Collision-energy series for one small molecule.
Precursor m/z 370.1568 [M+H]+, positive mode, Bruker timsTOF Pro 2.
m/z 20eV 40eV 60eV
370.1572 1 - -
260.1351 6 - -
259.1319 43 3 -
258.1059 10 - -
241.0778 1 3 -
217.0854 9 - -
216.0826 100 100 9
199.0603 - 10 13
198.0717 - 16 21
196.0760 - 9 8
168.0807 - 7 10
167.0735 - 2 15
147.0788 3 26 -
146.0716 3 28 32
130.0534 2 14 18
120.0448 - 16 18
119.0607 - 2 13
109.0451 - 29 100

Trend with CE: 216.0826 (C13H11FNO+) dominant early, 109.0451 (C7H6F+) dominant late.
Formula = C20H20FN3O3
Smiles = Fc1cccc(Oc2ccccc2NCc2noc(C3CCOCC3)n2)c1
